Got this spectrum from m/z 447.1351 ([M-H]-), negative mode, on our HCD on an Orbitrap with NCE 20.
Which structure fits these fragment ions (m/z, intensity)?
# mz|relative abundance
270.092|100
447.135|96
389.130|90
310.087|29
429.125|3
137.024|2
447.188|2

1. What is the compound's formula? C25H21FN2O5
2. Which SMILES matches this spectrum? O=C(COc1cccc2c1CCN(Cc1ccc(F)cc1)C2=O)Nc1ccc2c(c1)OCO2
